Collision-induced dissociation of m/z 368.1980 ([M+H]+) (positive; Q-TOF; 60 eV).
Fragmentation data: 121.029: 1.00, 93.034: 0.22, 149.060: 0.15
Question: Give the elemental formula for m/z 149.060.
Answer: C9H9O2+
Question: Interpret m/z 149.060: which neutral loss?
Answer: C12H17N3O
Question: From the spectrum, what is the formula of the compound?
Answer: C21H25N3O3
Question: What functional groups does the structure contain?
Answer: amide; benzene ring; pyridine; piperidine
Question: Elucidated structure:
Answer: CCOc1ccc(C(=O)N2CCCC(C(=O)Nc3cccc(C)n3)C2)cc1
Question: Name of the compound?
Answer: 1-(4-ethoxybenzoyl)-N-(6-methylpyridin-2-yl)piperidine-3-carboxamide
